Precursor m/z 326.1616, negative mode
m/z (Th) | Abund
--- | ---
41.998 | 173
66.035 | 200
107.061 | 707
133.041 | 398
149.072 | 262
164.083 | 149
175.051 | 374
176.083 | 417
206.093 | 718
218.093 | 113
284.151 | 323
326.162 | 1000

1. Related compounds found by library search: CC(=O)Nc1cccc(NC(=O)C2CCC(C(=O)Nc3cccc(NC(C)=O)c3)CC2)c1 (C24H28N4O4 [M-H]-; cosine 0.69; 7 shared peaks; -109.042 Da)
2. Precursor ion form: [M-H]-
3. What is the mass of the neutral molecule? 327.1695
4. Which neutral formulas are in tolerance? C17H21N5O2 (-2.0 ppm), C14H27F2NO3S (+2.8 ppm), C9H23ClFN9O (-2.9 ppm); 15 CHNOPSFCl formulas within 5 ppm
5. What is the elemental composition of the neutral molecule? C17H21N5O2
6. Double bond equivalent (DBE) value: 10
7. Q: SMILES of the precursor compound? CC(=O)Nc1cccc(NC(=O)CN2Cc3cn[nH]c3C(C)C2)c1
8. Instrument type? Orbitrap ID-X, MSn scans merged into one pseudo-MS2
9. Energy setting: NCE 20/30/40/60 merged
